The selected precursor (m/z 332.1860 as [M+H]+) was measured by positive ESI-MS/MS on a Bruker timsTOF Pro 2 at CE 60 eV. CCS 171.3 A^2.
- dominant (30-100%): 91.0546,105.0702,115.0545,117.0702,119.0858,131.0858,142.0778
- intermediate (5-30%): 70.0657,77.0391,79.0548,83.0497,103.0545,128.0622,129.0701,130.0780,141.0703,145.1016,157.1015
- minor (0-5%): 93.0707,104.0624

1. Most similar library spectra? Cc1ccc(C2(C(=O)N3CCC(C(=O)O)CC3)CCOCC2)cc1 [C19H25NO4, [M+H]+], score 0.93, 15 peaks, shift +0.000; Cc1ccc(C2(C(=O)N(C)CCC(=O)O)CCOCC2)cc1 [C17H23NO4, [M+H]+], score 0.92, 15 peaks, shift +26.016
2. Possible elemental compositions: C19H25NO4 (+1.1 ppm), C14H26ClN5O2 (+3.7 ppm), C11H26FN3O7 (+9.8 ppm); 28 CHNOPSFCl formulas within 10 ppm
3. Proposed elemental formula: C19H25NO4
4. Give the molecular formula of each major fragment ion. 131.0858 C10H11+, 119.0858 C9H11+, 117.0702 C9H9+, 105.0702 C8H9+, 91.0546 C7H7+
5. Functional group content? carboxylic acid, amide, benzene ring, pyrrolidine
6. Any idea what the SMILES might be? N1(C(=O)C2(c3ccccc3C)CCOCC2)CCCC1CC(=O)O
